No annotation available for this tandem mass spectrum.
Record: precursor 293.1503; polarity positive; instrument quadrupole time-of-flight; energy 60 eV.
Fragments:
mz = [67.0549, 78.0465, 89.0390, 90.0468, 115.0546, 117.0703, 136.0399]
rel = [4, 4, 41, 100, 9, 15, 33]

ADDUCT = [M+H]+
FORMULA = C15H20N2O4
SMILES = [O-][N+](=O)c1cccc(C(CC)NC(=O)C2CCOCC2)c1
NAME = N-[1-(3-nitrophenyl)propyl]oxane-4-carboxamide
